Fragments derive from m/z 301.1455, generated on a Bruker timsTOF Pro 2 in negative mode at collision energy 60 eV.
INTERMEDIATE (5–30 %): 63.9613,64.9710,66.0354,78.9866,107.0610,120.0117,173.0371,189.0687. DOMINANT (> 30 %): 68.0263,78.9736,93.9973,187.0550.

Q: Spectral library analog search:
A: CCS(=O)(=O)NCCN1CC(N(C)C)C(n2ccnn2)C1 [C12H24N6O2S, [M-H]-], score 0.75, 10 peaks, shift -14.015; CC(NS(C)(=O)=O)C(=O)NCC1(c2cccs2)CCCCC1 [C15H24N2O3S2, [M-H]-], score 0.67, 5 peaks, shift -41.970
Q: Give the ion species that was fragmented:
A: [M-H]-
Q: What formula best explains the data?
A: C11H22N6O2S
Q: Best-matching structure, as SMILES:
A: c1cnnn1C1CN(CCNS(C)(=O)=O)CC1N(C)C
